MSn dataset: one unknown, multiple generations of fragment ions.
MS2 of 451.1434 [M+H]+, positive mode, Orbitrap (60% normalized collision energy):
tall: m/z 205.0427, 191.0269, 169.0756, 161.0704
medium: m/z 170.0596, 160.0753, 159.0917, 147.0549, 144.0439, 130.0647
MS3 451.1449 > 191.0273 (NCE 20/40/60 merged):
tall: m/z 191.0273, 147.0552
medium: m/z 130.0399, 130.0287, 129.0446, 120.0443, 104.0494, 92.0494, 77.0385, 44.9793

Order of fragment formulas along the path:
C23H23N4O4S+ -(C14H16N2O3)-> C9H7N2OS+
Question: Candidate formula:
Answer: C23H22N4O4S
Question: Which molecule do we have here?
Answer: methyl rac-(2S)-3-(1H-indol-3-yl)-2-[[2-[(4-oxo-3H-quinazolin-2-yl)methylsulfanyl]acetyl]amino]propanoate
Question: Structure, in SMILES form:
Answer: O=C(CSCc1nc(=O)c2ccccc2[nH]1)NC(Cc1c[nH]c2ccccc12)C(=O)OC
